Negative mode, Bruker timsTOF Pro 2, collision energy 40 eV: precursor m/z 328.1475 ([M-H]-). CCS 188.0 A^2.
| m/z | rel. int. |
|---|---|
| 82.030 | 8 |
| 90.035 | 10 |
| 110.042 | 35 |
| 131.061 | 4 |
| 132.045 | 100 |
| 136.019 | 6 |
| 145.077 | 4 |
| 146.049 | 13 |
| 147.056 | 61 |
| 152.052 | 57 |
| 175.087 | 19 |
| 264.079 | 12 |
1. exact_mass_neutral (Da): 329.1540
2. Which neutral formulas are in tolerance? C18H20FN3O2 (+2.5 ppm), C17H25ClFNO2 (-3.1 ppm), C13H26F2NO4P (-6.0 ppm), C11H17F2N9O (+7.2 ppm), C11H25FN3O5P (+9.7 ppm); 43 CHNOPSFCl formulas within 10 ppm
3. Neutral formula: C18H20FN3O2
4. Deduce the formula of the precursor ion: C18H19FN3O2-
5. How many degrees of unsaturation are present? 10
6. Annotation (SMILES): CCNc1cc(C)ccc1NC(=O)c1cc(NC(C)=O)ccc1F
